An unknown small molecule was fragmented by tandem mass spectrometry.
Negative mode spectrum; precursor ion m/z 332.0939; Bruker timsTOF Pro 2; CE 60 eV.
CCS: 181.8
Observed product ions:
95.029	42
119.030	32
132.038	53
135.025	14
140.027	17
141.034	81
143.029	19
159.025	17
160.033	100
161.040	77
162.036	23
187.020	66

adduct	[M-H]-
neutral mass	333.1013
precursor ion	C17H15FNO5-
fragments	187.020 C11H4FO2-; 160.033 C10H5FO-; 141.034 C10H5O-; 132.038 C9H5F-; 95.029 C6H4F-
formula	C17H16FNO5
rdbe	10
groups	carboxylic acid, amide, benzene ring, furan, aryl fluoride
smiles	c1cc(-c2ccc(C(=O)NC3(C(=O)O)CCOCC3)o2)ccc1F
